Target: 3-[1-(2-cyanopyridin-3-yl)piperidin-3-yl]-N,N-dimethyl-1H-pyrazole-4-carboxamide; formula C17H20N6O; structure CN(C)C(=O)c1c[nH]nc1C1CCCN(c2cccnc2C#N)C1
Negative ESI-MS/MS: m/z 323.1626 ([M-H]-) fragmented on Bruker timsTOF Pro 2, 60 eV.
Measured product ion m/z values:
peaks:
- [118.041, 1000, "C6H4N3-"]
- [108.033, 469]
- [133.041, 441, "C7H5N2O-"]
- [80.038, 186, "C4H4N2-"]
- [136.052, 168, "C6H6N3O-"]
- [164.083, 139, "C8H10N3O-"]
- [148.052, 128, "C7H6N3O-"]
- [103.030, 94, "C6H3N2-"]
- [147.057, 88, "C8H7N2O-"]
- [162.068, 83, "C8H8N3O-"]
- [91.031, 70, "C5H3N2-"]
- [192.114, 61, "C10H14N3O-"]
CCS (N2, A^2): 179.3
